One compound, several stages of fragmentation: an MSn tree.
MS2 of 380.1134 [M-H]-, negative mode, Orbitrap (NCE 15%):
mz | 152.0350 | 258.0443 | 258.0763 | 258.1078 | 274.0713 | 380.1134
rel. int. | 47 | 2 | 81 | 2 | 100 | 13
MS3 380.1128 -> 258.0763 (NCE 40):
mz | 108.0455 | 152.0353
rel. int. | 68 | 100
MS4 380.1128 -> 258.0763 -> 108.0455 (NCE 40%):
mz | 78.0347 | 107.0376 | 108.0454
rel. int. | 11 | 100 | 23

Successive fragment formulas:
C21H18NO6- -(C7H6O2)-> C14H12NO4- -(C8H6O3)-> C6H6NO-
Question: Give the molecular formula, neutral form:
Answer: C21H19NO6
Question: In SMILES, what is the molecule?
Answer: O=C(O)c1cc(N(Cc2ccccc2O)Cc2cc(O)ccc2O)ccc1O
Question: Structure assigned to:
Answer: Lavendustin A
